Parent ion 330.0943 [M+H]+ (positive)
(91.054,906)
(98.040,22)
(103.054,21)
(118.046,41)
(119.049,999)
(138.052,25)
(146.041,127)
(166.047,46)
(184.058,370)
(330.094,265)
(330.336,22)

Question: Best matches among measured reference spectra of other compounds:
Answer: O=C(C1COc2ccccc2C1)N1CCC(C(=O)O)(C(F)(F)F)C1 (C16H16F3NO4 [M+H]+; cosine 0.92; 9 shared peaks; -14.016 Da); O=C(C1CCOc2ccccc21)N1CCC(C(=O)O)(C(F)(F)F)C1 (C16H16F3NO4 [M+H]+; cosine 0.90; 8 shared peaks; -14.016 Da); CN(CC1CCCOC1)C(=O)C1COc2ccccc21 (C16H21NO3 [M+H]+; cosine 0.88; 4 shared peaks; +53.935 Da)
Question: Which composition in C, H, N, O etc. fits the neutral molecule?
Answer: C15H14F3NO4
Question: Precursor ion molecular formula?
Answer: C15H15F3NO4+
Question: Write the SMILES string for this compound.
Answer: O=C(C1COc2ccccc21)N1CCC(C(=O)O)(C(F)(F)F)C1
Question: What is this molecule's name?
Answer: 1-(2,3-dihydro-1-benzofuran-3-carbonyl)-3-(trifluoromethyl)pyrrolidine-3-carboxylic acid
Question: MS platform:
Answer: Orbitrap ID-X
Question: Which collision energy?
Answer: stepped or merged NCE 20/30/60
